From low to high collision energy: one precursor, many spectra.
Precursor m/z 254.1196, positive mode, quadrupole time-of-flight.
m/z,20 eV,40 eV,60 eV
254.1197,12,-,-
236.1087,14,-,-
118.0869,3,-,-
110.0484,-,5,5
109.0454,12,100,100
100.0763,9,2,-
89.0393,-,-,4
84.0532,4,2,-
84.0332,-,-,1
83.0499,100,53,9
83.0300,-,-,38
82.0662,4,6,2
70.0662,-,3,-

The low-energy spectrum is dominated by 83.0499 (C5H7O+), the high-energy spectrum by 109.0454 (C7H6F+).
Adduct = [M+H]+
Fragments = 236.1087 C13H15FNO2+, 109.0454 C7H6F+, 83.0499 C5H7O+
Formula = C13H16FNO3
Smiles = O=C(Cc1cccc(F)c1)NCC1(O)CCOC1
